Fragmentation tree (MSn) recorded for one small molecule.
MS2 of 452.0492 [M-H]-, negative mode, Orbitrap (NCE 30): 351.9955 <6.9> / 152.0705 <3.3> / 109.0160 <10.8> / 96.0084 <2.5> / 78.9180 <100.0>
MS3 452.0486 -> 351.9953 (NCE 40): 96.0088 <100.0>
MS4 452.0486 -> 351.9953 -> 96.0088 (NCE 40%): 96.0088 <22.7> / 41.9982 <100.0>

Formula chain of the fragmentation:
C23H19BrNO4- -(C5H8O2)-> C18H11BrNO2- -(C14H9Br)-> C4H2NO2-
FORMULA	C23H20BrNO4
CLASS	Lignans, neolignans and related compounds / Aryltetralin lignans
SMILES	CC(C)C(C(=O)O)N1C(=O)C2C3c4ccccc4C(Br)(c4ccccc43)C2C1=O
